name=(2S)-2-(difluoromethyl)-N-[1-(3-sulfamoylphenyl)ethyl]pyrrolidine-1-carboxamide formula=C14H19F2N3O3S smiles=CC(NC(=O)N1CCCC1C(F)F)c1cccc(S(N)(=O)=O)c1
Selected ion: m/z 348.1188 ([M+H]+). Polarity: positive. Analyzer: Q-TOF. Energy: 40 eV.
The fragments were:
mass/charge|rel_int|assignment
148.0574|100|C6H8F2NO+
184.0433|63|
122.0780|59|C5H10F2N+
165.0839|42|C6H11F2N2O+
103.0547|40|C8H7+
102.0719|39|C5H9FN+
104.0622|19|
145.0777|17|C6H10FN2O+
105.0701|17|C8H9+
167.0170|12|
120.0816|12|
191.1000|11|C8H13F2N2O+
